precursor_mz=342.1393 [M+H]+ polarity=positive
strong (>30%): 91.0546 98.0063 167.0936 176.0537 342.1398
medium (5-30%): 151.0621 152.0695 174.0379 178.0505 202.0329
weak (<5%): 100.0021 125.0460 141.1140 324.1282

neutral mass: 341.1310
candidate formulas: C8H19F4N5O5 (-0.6 ppm), C17H19N5OS (+2.9 ppm), C13H19N5O6 (-4.4 ppm); 56 CHNOPSFCl formulas within 10 ppm
formula: C17H19N5OS
precursor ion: C17H20N5OS+
smiles: CC(C)c1nc(NC(=O)c2cnc(Cc3ccccc3)s2)n(C)n1
instrument: Bruker timsTOF Pro 2
collision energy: stepped 20/40/60 eV
ccs: 188.8
